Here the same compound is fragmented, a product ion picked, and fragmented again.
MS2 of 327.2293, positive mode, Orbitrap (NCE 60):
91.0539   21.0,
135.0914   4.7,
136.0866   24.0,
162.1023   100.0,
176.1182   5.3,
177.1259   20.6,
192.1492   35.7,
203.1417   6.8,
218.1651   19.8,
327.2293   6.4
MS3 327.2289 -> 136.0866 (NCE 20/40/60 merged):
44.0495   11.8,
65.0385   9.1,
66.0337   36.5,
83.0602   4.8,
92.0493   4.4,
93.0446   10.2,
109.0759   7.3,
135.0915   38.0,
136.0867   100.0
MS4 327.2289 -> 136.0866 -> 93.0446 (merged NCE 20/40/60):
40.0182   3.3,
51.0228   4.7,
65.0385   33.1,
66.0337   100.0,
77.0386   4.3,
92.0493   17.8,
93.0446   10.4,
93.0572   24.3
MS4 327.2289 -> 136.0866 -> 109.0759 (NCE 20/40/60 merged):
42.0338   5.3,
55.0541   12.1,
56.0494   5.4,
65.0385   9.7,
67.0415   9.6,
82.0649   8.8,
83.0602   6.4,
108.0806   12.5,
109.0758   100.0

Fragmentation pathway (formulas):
C18H27N6+ -(C11H17N3)-> C7H10N3+ -(C2H5N)-> C5H5N2+
C18H27N6+ -(C11H17N3)-> C7H10N3+ -(CHN)-> C6H9N2+
{"adduct": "[M+H]+", "formula": "C18H26N6", "smiles": "Cc1nc(N2CCN(c3ncncc3C)CC2)cc(C(C)(C)C)n1"}
